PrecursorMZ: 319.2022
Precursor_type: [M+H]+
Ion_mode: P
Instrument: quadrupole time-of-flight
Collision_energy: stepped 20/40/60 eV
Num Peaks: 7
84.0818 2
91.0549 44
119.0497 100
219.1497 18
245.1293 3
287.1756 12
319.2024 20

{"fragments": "219.1497 C13H19N2O+, 119.0497 C8H7O+, 91.0549 C7H7+", "diagnostic_ions": "84.0818 = tetrahydropyridinium (piperidine type)", "formula": "C18H26N2O3", "rdbe": "7", "smiles": "C1CN(C(=O)CC(C)OC)CCC1NC(=O)c1ccccc1C"}
